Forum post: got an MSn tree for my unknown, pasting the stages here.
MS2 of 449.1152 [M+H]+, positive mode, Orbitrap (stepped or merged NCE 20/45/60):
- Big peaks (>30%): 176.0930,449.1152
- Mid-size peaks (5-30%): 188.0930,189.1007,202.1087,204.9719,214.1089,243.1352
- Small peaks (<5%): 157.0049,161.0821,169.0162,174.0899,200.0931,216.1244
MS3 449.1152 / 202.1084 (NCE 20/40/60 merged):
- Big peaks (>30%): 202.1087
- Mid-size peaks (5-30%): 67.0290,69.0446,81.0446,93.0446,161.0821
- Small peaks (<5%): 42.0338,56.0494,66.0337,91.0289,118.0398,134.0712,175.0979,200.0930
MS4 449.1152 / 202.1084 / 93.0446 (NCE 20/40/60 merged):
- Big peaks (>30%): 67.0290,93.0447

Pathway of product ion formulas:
C19H22ClN6O3S+, minus C9H10ClNO3S gives C10H12N5+, minus C5H7N3 gives C5H5N2+
1. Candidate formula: C19H21ClN6O3S
2. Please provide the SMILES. COc1ccc(S(=O)(=O)N2CCN(c3cc(-n4cccn4)nc(C)n3)CC2)cc1Cl
